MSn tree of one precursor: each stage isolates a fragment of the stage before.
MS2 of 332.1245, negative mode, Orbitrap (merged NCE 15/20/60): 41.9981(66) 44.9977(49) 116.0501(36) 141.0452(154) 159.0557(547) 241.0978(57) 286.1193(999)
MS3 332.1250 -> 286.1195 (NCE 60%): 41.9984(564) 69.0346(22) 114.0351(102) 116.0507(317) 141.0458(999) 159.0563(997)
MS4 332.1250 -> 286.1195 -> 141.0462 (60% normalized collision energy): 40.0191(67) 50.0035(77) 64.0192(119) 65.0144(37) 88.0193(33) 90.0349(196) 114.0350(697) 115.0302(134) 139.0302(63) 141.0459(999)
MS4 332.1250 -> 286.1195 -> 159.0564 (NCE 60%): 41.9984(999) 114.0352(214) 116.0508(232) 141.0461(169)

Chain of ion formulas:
C16H18N3O5- -(CH2O2)-> C15H16N3O3- -(C6H11NO3)-> C9H5N2-
C16H18N3O5- -(CH2O2)-> C15H16N3O3- -(C6H9NO2)-> C9H7N2O-
{"adduct": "[M+HCOO]-", "formula": "C15H17N3O3", "smiles": "NC(=O)C1(O)CCN(C(=O)c2cccc3cc[nH]c23)CC1"}
